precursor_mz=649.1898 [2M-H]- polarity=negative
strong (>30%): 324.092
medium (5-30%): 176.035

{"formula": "C15H19NO5S", "smiles": "Cc1ccc(NC(=O)CS(=O)(=O)C2CCCC2)cc1C(=O)O", "name": "5-[2-(cyclopentanesulfonyl)acetamido]-2-methylbenzoic acid", "instrument": "Bruker timsTOF Pro 2", "collision_energy": "20 eV", "ccs": "242.3"}
